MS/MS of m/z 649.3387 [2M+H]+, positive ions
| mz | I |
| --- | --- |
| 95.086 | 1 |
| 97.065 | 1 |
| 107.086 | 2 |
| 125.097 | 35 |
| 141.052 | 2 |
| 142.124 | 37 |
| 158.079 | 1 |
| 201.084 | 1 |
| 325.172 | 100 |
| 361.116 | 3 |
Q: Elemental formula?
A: C17H22F2N2O2
Q: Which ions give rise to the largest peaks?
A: 325.172 C17H23F2N2O2+, 142.124 C8H16NO+, 125.097 C8H13O+
Q: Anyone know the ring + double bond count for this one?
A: 7
Q: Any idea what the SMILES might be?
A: CC1(C)C(NC(=O)NCCc2cccc(F)c2F)C2CCOC21
Q: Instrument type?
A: Bruker timsTOF Pro 2
Q: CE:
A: stepped 20/40/60 eV
Q: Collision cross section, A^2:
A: 246.3
